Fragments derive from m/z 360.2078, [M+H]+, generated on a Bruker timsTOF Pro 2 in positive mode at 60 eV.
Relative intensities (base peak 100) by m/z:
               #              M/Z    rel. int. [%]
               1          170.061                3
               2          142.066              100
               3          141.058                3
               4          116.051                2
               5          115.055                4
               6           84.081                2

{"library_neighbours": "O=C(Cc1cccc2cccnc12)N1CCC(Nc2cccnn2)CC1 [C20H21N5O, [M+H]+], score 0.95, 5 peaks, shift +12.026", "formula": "C23H25N3O", "fragments": "142.066 C10H8N+, 141.058 C10H7N+, 115.055 C9H7+", "name": "1-(2-{[methyl(phenyl)amino]methyl}pyrrolidin-1-yl)-2-(quinolin-8-yl)ethan-1-one", "smiles": "CN(CC1CCCN1C(=O)Cc1cccc2cccnc12)c1ccccc1"}
